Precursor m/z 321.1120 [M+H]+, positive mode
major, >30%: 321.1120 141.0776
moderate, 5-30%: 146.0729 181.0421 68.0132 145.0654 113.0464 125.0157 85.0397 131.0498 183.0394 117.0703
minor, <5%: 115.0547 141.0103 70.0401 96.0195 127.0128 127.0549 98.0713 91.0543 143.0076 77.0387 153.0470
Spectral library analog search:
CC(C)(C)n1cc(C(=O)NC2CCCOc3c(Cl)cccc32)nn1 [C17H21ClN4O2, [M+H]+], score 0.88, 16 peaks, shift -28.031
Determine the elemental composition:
C15H17ClN4O2
Informative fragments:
125.0157 = chlorobenzyl
SMILES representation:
CCn1nncc1C(=O)NC1CCCOc2c(Cl)cccc21
Instrument:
Bruker timsTOF Pro 2
Collision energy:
20/40/60 eV combined
CCS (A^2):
176.9
